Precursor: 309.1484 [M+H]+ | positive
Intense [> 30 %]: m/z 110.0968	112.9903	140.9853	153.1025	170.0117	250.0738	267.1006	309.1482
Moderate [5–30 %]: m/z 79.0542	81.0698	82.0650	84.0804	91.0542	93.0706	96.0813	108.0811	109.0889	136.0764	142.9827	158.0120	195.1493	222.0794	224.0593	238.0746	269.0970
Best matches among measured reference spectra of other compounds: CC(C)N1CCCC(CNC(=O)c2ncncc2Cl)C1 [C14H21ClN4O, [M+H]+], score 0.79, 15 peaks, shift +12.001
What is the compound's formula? C15H21ClN4O
IHD? 7
What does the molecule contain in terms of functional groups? amide, tertiary amine, pyrrolidine, pyrimidine, aryl chloride
Elucidated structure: CC(C)N1C2CCC1CN(C(=O)c1ncncc1Cl)CC2
Which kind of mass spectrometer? Bruker timsTOF Pro 2
Which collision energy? 40 eV
Collision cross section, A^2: 165.7
